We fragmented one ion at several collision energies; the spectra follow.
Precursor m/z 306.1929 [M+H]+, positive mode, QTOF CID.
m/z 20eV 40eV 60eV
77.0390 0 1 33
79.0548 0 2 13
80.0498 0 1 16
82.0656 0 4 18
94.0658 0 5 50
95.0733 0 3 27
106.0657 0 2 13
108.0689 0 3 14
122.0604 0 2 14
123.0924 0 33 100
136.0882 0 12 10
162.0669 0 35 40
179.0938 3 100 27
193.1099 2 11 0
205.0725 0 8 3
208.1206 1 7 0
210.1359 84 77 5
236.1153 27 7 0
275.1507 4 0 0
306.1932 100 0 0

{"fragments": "236.1153 C10H14N5O2+; 210.1359 C9H16N5O+; 193.1099 C9H13N4O+; 179.0938 C8H11N4O+; 162.0669 C8H8N3O+; 136.0882 C7H10N3+; 122.0604 C7H8NO+; 108.0689 C6H8N2+", "formula": "C15H23N5O2", "smiles": "C(=O)(CC1CC1C)N1CCC(c2n[nH]c(C(=O)NC)n2)CC1"}
